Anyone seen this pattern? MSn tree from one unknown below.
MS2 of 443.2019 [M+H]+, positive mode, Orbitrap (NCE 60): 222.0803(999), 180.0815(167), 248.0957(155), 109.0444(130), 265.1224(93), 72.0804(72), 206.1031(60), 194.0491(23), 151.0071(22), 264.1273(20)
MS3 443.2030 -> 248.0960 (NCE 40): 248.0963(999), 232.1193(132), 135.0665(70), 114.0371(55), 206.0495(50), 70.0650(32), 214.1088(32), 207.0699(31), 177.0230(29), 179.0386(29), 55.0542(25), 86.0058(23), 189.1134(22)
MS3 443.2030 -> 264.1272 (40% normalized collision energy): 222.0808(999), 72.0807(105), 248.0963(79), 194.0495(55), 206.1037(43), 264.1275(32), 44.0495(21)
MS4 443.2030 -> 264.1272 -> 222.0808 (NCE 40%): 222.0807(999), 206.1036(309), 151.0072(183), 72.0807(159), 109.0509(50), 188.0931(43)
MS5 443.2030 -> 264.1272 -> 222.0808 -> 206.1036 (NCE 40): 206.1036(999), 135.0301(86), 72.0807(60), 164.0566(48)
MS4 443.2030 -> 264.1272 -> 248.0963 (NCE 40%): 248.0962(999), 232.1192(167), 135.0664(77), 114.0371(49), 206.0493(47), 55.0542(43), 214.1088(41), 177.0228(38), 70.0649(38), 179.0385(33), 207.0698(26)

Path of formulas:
C22H28FN6OS+ -(C11H14FNO)-> C11H14N5S+
C22H28FN6OS+ -(C10H10FNO)-> C12H18N5S+ -(C3H6)-> C9H12N5S+
C22H28FN6OS+ -(C10H10FNO)-> C12H18N5S+ -(CH4)-> C11H14N5S+
Formula	C22H27FN6OS
Smiles	CC(C)Sc1nc(N2CCCC2)c2cnn(CCNC(=O)Cc3ccc(F)cc3)c2n1
